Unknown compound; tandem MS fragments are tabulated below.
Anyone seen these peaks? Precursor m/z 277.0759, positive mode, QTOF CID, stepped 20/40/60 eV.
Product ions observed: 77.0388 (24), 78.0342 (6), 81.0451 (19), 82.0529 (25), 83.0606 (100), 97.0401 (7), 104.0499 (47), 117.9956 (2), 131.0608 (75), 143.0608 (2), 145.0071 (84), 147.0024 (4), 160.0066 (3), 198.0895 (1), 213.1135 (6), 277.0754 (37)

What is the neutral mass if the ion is [M+H]+? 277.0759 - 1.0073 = 276.0686 Da.
Only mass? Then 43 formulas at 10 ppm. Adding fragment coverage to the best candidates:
C12H12N4O2S +1.9 ppm, 100%
C9H13FN4O3S -2.2 ppm, 100%
C10H17N2O3PS -4.1 ppm, 98%
Tied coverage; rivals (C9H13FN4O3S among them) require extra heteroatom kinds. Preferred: C12H12N4O2S, +1.9 ppm, RDBE 9.
Fragment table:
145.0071 C4H5N2O2S+, loss of C8H8N2
131.0608 C8H7N2+, loss of C4H6N2O2S
104.0499 C7H6N+, loss of C5H7N3O2S
83.0606 C4H7N2+, loss of C8H6N2O2S
82.0529 C4H6N2+, loss of C8H7N2O2S
81.0451 C4H5N2+, loss of C8H8N2O2S
77.0388 C6H5+, loss of C6H8N4O2S; phenyl
Substructures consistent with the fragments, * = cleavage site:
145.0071 *S(=O)(=O)c1cnn(C)c1
131.0608 *Nc1cccc(C)c1C#N
104.0499 *Nc1cccc(C)c1*
83.0606 *c1cnn(C)c1
Structure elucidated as Cc1cccc(NS(=O)(=O)c2cnn(C)c2)c1C#N; its formula is C12H12N4O2S.
